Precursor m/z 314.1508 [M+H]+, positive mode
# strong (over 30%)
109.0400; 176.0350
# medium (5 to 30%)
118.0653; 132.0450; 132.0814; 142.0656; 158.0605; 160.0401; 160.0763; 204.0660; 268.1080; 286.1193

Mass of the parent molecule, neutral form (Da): 313.1426
Best-fit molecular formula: C17H19N3O3
Assigned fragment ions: 160.0763 C10H10NO+, 132.0814 C9H10N+, 109.0400 C5H5N2O+
Structure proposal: CCOC(=O)c1ccc2c(c1)CCCN2C(=O)c1ccnn1C
Instrument: Bruker timsTOF Pro 2
Collision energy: 40 eV
Collision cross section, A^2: 180.7
